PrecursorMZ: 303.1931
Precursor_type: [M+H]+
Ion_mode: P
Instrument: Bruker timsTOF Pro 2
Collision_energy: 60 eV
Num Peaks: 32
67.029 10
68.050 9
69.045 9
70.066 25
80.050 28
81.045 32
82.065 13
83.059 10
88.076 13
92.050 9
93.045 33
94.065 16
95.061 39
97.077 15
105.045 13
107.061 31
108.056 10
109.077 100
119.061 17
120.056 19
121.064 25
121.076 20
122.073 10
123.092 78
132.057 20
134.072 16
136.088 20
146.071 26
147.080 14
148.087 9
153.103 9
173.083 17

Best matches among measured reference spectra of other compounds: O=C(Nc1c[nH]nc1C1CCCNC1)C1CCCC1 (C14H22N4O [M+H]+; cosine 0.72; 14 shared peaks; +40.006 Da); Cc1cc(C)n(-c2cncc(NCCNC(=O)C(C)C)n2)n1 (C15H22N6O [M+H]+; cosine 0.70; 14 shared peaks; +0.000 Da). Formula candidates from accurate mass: C15H22N6O (+1.0 ppm), C12H23FN6O2 (-2.7 ppm), C14H26F4O2 (-3.5 ppm), C9H24F2N6O3 (-6.5 ppm), C19H26O3 (-7.8 ppm); 16 CHNOPSFCl formulas within 10 ppm. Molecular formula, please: C15H22N6O. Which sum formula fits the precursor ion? C15H23N6O+. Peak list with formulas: 109.077 C6H9N2+, 95.061 C5H7N2+, 93.045 C5H5N2+, 81.045 C4H5N2+, 80.050 C5H6N+. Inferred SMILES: C(O)CN1CCN(c2cncc(-n3nc(C)cc3C)n2)CC1. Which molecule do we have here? 2-{4-[6-(3,5-dimethyl-1H-pyrazol-1-yl)pyrazin-2-yl]piperazin-1-yl}ethan-1-ol.
